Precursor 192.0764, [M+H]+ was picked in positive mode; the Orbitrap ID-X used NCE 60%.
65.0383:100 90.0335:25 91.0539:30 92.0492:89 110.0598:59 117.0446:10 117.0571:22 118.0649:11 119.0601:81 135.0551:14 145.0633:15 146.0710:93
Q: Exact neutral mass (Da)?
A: 191.0695
Q: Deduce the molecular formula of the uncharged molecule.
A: C9H9N3O2
Q: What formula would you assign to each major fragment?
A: 146.0710 C8H8N3+; 145.0633 C8H7N3+; 117.0446 C7H5N2+
Q: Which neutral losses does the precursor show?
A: CH2O2 (formic acid (or H2O + CO)) to 146.0710
Q: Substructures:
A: carboxylic acid; pyridine; pyrazole
Q: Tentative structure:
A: Cc1cnc2c(cnn2CC(=O)O)c1
